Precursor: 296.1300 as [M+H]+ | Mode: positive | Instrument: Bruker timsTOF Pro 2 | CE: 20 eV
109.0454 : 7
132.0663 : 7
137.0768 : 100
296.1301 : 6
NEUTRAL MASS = 295.1220
CANDIDATE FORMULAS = C10H22ClN5OS (-2.2 ppm), C15H18FNO4 (+2.5 ppm), C10H18F5NO3 (+6.9 ppm), C16H19F2NS (+7.1 ppm), C12H22FNO4S (-8.9 ppm); 27 CHNOPSFCl formulas within 10 ppm
FORMULA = C15H18FNO4
SMILES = CC(C)(C(=O)N1CCOC(C(=O)O)C1)c1ccccc1F
